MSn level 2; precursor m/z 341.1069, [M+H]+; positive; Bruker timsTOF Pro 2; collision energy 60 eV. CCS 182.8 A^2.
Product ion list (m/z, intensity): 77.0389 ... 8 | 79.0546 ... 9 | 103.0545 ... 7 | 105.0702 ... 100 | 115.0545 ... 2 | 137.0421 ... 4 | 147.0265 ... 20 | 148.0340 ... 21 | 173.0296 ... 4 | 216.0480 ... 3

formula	C17H16N4O2S
name	2-[(4-methylphenyl)methyl]-N-[1-(1,2,4-oxadiazol-3-yl)cyclopropyl]-1,3-thiazole-4-carboxamide
smiles	c1(C2(NC(=O)c3csc(Cc4ccc(C)cc4)n3)CC2)ncon1
